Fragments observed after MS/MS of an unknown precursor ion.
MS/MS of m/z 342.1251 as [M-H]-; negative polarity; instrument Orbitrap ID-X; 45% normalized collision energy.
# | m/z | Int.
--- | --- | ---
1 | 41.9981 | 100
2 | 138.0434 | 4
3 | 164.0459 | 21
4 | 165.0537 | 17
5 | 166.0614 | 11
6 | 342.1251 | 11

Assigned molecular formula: C18H18FN3O3. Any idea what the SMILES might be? c1(=O)[nH]c(=O)[nH]c2c1CCN(C(=O)C(c1ccc(F)cc1)C1CC1)C2.
